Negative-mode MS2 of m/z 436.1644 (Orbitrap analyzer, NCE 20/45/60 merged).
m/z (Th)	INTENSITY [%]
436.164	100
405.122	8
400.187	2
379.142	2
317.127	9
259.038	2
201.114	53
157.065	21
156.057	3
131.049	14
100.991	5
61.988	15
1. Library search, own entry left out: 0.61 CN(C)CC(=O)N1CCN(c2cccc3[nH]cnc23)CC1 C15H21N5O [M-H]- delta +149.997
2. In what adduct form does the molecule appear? [M-H]-
3. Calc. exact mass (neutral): 437.1731
4. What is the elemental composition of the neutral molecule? C22H24ClN7O
5. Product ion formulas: 405.122 C21H18ClN6O-, 201.114 C11H13N4-
6. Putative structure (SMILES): c1(Cl)cnc(Nc2ccc(N3CCNCC3)cc2)nc1Nc1ccccc1C(=O)NC
